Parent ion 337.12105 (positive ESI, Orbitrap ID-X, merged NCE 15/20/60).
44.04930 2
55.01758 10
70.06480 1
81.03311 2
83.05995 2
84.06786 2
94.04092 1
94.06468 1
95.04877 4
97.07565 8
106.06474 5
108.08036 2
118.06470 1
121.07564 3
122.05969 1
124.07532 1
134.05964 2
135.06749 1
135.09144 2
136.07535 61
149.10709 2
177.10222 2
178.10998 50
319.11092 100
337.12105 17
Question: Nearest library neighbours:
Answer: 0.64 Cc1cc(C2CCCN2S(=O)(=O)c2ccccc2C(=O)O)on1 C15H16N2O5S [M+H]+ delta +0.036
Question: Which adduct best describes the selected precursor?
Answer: [M+H]+
Question: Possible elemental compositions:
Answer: C16H20N2O4S (-1.8 ppm), C17H21FN2S2 (+2.2 ppm), C22H15F3 (+3.5 ppm); 42 CHNOPSFCl formulas within 5 ppm
Question: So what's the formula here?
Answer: C16H20N2O4S
Question: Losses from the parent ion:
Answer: H2O (water) to 319.11092
Question: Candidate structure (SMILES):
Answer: O=S(=O)(c1ccccc1)N1CCN(CC(O)c2ccco2)CC1
